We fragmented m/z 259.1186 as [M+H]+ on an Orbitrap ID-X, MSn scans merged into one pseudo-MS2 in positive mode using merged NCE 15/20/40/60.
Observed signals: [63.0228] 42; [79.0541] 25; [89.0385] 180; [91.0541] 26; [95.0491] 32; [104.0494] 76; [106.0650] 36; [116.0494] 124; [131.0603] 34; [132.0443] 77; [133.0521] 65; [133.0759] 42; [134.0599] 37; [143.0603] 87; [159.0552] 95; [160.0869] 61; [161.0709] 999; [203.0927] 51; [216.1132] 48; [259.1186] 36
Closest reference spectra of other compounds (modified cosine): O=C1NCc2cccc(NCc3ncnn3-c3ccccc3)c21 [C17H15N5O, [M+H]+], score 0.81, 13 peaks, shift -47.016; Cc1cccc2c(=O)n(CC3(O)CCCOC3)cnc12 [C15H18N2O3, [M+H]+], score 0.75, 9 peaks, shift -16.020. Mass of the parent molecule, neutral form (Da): 258.1117. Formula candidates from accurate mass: C13H22OS2 (+0.5 ppm), C13H14N4O2 (-1.4 ppm), C10H20F2O3S (+4.7 ppm); 9 CHNOPSFCl formulas within 5 ppm. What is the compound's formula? C13H14N4O2. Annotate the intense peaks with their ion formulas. 161.0709 C9H9N2O+, 159.0552 C9H7N2O+, 143.0603 C9H7N2+, 133.0521 C8H7NO+, 132.0443 C8H6NO+, 116.0494 C8H6N+, 104.0494 C7H6N+, 89.0385 C7H5+. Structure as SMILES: CCc1nc(CNc2cccc3c2C(=O)NC3)no1.
